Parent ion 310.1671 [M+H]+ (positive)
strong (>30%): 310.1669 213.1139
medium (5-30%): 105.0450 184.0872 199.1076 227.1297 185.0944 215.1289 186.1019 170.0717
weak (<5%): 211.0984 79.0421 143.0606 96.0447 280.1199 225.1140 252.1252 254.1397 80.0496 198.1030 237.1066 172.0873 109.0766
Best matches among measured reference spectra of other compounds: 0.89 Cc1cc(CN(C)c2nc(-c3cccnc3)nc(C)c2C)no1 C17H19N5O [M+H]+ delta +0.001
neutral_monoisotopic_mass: 309.1590
Provide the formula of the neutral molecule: C17H19N5O
What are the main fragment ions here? 227.1297 C13H15N4+; 215.1289 C12H15N4+; 213.1139 C12H13N4+; 211.0984 C12H11N4+; 186.1019 C11H12N3+; 184.0872 C11H10N3+; 170.0717 C10H8N3+; 105.0450 C6H5N2+
Unsaturation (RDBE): 11
Report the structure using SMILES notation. Cc1cc(CN(C)c2nc(-c3ccncc3)nc(C)c2C)no1
Instrument: Bruker timsTOF Pro 2
Collision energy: 20/40/60 eV combined
Collision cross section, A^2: 176.8
